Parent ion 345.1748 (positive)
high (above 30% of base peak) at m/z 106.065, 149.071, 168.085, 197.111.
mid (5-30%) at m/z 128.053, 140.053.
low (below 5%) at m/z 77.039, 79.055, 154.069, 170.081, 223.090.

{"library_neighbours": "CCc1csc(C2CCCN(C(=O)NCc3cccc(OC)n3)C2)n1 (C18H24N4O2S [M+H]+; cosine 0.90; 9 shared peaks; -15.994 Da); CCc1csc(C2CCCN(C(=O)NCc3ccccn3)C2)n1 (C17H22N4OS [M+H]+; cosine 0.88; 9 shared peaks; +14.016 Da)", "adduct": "[M+H]+", "formula": "C18H24N4OS", "fragments": "168.085 C9H14NS+; 149.071 C8H9N2O+; 106.065 C7H8N+", "smiles": "CCc1csc(C2CCCN(C(=O)NCc3ncccc3C)C2)n1", "instrument": "Bruker timsTOF Pro 2", "collision_energy": "40 eV", "ccs": "177.4"}
